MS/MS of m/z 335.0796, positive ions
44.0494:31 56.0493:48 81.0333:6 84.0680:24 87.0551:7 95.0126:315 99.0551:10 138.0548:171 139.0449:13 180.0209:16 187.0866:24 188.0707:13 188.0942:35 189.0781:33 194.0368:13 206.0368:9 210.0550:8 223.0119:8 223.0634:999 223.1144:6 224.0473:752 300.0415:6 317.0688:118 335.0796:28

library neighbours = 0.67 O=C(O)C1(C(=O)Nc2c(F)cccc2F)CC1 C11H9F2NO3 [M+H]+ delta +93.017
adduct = [M+H]+
candidate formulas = C16H15ClN2O4 (+0.9 ppm), C18H6N8 (+2.3 ppm), C11H16Cl2N6O2 (+3.4 ppm), C10H10N10O2S (+4.3 ppm); 47 CHNOPSFCl formulas within 5 ppm
formula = C16H15ClN2O4
fragments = 224.0473 C11H11ClNO2+, 223.0634 C11H12ClN2O+, 95.0126 C5H3O2+
smiles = c12ccc(Cl)cc1CN(CCNC(=O)c1ccoc1)C(=O)CO2
instrument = Orbitrap ID-X
collision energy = 30% (normalized)
